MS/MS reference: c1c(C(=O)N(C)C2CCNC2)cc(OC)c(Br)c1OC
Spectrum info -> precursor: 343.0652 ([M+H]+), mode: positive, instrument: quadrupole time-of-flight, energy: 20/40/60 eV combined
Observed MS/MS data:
high (over 30%): 242.9660 [C9H8BrO3+],343.0663 [C14H20BrN2O3+]
mid (5 to 30%): 214.9706 [C8H8BrO2+],199.9476 [C7H5BrO2+],154.9497 [C6H4Br+],184.9238,186.9763 [C7H8BrO+],108.0578 [C7H8O+],169.9370 [C6H3BrO+],156.9289
low (up to 5%): 78.0473,146.9448,77.0393 [C6H5+]
CCS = 178.9
